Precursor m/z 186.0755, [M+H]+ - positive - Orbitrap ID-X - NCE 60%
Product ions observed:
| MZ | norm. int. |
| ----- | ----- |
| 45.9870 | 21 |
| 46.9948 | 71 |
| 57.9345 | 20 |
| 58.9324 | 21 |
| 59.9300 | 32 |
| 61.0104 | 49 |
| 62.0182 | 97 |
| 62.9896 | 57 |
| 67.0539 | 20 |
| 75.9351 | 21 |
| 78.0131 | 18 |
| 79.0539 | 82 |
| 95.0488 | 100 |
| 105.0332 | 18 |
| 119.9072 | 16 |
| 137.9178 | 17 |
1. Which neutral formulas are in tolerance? C6H13F2NOS (-2.0 ppm), C8H11NO4 (-3.2 ppm), C9H12FNS (+4.2 ppm)
2. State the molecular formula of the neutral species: C8H11NO4
3. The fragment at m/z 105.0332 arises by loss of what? CH7NO3
4. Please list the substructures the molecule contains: carboxylic acid; primary amine
5. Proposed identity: Eglumegad
6. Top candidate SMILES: NC1(C(=O)O)CCC2C(C(=O)O)C21
